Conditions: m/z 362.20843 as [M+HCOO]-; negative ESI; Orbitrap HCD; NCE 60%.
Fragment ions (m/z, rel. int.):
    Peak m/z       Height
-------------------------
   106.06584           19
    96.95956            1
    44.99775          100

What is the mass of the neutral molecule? 317.2103
Formula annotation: C18H27N3O2
Ion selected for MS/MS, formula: C19H28N3O4-
What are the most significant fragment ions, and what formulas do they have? 106.06584 C7H8N-
What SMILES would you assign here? Cc1cccc(NC(=O)NC2CCN(CC3CCOC3)CC2)c1
